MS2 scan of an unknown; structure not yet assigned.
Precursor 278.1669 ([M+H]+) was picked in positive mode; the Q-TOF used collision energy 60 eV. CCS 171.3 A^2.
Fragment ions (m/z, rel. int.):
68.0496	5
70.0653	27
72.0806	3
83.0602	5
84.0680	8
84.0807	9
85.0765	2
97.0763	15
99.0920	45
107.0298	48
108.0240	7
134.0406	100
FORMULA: C15H20FN3O
SMILES: CC(O)CN1CCN(Cc2cc(C#N)ccc2F)CC1
